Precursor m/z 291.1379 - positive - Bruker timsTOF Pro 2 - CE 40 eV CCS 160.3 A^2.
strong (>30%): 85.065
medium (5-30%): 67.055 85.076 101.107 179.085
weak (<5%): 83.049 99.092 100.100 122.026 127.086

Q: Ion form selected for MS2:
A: [M+H]+
Q: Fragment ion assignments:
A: 179.085 C6H15N2O2S+, 85.065 C5H9O+, 67.055 C5H7+
Q: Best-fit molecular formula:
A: C12H22N2O4S
Q: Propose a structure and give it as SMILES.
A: CC1CN(C(=O)C2CCCCO2)CCN1S(C)(=O)=O
